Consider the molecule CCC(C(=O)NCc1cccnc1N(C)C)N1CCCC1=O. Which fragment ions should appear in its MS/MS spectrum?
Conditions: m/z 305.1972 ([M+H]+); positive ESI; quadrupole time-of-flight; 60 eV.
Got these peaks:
above 30% of base peak: m/z 92.0496 [C6H6N+]
5-30%: m/z 135.0922 [C8H11N2+], 126.0919 [C7H12NO+], 65.0387 [C5H5+], 123.0920 [C7H11N2+], 94.0650 [C6H8N+], 69.0335 [C4H5O+]
below 5%: m/z 119.0610 [C7H7N2+]
Ion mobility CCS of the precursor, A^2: 170.4
